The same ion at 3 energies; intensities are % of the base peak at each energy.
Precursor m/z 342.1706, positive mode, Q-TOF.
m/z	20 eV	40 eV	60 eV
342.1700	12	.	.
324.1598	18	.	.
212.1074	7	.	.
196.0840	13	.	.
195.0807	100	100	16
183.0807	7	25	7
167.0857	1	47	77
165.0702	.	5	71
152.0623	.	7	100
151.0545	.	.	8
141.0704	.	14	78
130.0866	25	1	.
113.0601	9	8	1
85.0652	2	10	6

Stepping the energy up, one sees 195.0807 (C14H11O+) lose its lead to 152.0623 (C12H8+).
- Which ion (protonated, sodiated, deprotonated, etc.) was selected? [M+H]+
- Annotate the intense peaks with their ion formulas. 324.1598 C20H22NO3+, 195.0807 C14H11O+, 183.0807 C13H11O+, 167.0857 C13H11+, 165.0702 C13H9+, 152.0623 C12H8+, 141.0704 C11H9+, 130.0866 C6H12NO2+
- Elemental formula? C20H23NO4
- Name: 2-[(naphthalen-2-yl)methyl]-3-[(oxan-3-yl)formamido]propanoic acid
- Compound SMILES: O=C(O)C(CNC(=O)C1CCCOC1)Cc1ccc2ccccc2c1
